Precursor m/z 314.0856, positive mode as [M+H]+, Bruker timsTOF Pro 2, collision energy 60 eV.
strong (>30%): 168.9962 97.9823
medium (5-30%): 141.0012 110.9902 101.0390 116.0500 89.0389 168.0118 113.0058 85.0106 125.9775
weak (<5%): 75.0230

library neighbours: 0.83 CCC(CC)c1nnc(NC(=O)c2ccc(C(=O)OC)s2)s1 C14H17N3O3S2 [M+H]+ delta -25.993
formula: C17H15NO3S
fragments: 168.9962 C7H5O3S+, 141.0012 C6H5O2S+, 97.9823 C4H2OS+
smiles: C#Cc1cccc(N(CC)C(=O)c2ccc(C(=O)OC)s2)c1
